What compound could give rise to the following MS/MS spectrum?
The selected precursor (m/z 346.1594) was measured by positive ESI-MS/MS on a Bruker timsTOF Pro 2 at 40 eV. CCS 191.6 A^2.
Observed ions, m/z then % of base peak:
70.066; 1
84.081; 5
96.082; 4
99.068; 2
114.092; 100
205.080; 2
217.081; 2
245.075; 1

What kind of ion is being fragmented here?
[M+H]+
Monoisotopic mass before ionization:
345.1511
Report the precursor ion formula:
C18H24N3O2S+
Major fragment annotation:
114.092 C6H12NO+; 96.082 C6H10N+; 84.081 C5H10N+
Assignment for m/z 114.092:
C6H12NO+
The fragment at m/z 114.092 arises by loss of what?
C12H12N2OS
Anyone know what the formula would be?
C18H23N3O2S
How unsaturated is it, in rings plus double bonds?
9
Proposed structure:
Cc1cccc(Cc2cnc(NC(=O)CN3CCOC(C)C3)s2)c1
Annotated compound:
2-(2-methylmorpholin-4-yl)-N-{5-[(3-methylphenyl)methyl]-1,3-thiazol-2-yl}acetamide
